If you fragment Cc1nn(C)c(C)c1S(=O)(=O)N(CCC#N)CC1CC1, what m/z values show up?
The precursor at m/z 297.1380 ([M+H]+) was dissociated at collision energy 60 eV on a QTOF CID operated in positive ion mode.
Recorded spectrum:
m/z (Th): 66.0343 82.0652 94.0652 95.0607 109.0763 110.0840 125.0715 173.0384
relative abundance: 4.2 10.0 15.9 13.5 47.4 100.0 5.0 10.1
CCS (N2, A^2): 162.9
